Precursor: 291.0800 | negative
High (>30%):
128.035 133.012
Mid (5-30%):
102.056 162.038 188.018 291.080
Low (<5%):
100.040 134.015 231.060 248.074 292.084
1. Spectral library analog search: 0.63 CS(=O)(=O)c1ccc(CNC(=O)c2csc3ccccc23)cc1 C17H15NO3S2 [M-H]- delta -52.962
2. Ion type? [M-H]-
3. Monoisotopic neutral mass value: 292.0882
4. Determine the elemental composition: C14H16N2O3S
5. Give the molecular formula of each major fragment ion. 188.018 C10H6NOS-; 162.038 C9H8NS-; 133.012 C8H5S-; 128.035 C5H6NO3-; 102.056 C4H8NO2-
6. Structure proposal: O=C(NCc1cc2ccccc2s1)NC1COCC1O
7. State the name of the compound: rac-1-[(1-benzothiophen-2-yl)methyl]-3-[(3R,4R)-4-hydroxyoxolan-3-yl]urea
8. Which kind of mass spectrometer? Bruker timsTOF Pro 2
9. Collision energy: stepped 20/40/60 eV
10. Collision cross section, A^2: 182.2
